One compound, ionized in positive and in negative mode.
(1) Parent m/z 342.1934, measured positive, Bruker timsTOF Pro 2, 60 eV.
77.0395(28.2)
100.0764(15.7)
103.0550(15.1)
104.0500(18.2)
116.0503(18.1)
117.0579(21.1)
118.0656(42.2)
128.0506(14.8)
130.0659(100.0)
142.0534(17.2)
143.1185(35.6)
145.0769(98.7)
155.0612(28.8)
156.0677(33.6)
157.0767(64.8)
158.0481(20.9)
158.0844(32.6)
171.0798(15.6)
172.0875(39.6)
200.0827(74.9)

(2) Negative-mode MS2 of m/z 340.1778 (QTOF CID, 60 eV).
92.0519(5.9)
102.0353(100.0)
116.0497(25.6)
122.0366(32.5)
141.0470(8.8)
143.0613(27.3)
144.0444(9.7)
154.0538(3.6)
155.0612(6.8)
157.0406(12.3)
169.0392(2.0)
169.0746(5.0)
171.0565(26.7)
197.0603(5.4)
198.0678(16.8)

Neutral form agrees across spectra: 341.1861 from 342.1934 as [M+H]+; 341.1851 from 340.1778 as [M-H]-.
FORMULA: C18H23N5O2
FRAGMENTS: from the [M+H]+ precursor, 200.0827 C11H10N3O+, 172.0875 C10H10N3+, 157.0767 C10H9N2+, 145.0769 C9H9N2+, 143.1185 C7H15N2O+
SMILES: Cc1c(NC(=O)N2CCN3CCOCC3C2)cnn1-c1ccccc1
